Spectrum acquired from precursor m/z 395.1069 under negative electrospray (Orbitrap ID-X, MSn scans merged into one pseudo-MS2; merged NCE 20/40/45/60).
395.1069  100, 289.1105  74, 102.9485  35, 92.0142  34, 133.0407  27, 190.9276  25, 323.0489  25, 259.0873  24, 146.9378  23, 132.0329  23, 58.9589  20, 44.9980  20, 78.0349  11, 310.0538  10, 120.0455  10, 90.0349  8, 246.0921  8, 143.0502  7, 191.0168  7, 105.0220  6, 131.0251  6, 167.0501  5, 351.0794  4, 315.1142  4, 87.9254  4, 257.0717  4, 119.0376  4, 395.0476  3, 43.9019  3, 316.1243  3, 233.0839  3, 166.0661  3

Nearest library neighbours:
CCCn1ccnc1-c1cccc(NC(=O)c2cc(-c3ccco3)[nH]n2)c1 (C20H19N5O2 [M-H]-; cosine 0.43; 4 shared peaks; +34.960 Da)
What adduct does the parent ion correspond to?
[M-H]-
Monoisotopic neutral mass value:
396.1144
Which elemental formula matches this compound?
C21H20N2O4S
Assigned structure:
COc1cc(NS(=O)(=O)c2ccc3ccccc3c2)ccc1N1CCCC1=O
